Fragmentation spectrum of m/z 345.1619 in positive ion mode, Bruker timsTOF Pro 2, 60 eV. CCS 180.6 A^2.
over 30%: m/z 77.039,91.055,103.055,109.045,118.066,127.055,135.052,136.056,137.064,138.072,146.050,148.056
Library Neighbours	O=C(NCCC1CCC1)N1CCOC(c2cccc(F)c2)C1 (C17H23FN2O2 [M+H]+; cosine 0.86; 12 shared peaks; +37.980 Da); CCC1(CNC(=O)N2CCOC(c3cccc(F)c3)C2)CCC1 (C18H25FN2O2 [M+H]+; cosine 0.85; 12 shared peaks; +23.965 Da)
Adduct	[M+H]+
Candidate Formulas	C19H21FN2O3 (+2.9 ppm), C15H30Cl2O4 (+7.3 ppm), C16H23ClF2N4 (-9.6 ppm); 62 CHNOPSFCl formulas within 10 ppm
Formula	C19H21FN2O3
Diagnostic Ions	109.045 = fluorobenzyl, 91.055 = benzyl/tropylium, 77.039 = phenyl
Smiles	O=C(NCCc1cccc(O)c1)N1CCOC(c2cccc(F)c2)C1
